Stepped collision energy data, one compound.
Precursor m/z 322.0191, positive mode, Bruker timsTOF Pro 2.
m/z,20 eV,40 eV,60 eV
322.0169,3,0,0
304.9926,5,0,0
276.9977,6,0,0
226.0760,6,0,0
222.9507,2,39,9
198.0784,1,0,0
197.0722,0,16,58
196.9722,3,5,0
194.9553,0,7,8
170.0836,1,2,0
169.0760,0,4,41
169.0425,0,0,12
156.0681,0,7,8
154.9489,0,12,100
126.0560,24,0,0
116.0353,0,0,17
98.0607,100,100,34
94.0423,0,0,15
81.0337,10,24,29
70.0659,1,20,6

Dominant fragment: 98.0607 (C5H8NO+) at low energy, 154.9489 (C6H4Br+) at high energy.
{"adduct": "[M+H]+", "fragments": "222.9507 C8H4BrN2O+; 197.0722 C12H9N2O+; 169.0760 C11H9N2+; 154.9489 C6H4Br+; 98.0607 C5H8NO+; 94.0423 C4H4N3+; 81.0337 C5H5O+; 70.0659 C4H8N+", "formula": "C13H12BrN3O2", "name": "2-[3-(4-bromophenyl)-1,2,4-oxadiazol-5-yl]cyclobutane-1-carboxamide", "smiles": "NC(=O)C1CCC1c1nc(-c2ccc(Br)cc2)no1"}
